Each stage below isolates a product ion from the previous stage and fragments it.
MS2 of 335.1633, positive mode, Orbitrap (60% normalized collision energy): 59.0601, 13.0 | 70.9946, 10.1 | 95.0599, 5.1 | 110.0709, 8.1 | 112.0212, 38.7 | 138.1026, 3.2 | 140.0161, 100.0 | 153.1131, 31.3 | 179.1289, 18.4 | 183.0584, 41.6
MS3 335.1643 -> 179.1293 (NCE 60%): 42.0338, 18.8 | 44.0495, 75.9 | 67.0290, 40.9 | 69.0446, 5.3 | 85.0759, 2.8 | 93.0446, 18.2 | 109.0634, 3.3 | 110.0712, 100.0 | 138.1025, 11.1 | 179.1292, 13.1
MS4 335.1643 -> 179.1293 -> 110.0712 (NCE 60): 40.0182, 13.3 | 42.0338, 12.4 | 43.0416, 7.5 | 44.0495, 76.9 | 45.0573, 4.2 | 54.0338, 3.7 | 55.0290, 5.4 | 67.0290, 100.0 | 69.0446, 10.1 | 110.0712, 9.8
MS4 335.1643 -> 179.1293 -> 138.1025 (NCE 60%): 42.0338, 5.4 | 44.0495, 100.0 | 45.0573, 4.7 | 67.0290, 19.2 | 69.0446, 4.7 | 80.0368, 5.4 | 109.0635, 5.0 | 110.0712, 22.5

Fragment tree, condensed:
C15H23N6OS+ -(C6H8N2OS)-> C9H15N4+ -(C4H7N)-> C5H8N3+
C15H23N6OS+ -(C6H8N2OS)-> C9H15N4+ -(C2H3N)-> C7H12N3+
- Adduct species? [M+H]+
- Predicted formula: C15H22N6OS
- What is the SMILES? CCNc1cc(NCCNC(=O)c2sc(C)nc2C)nc(C)n1
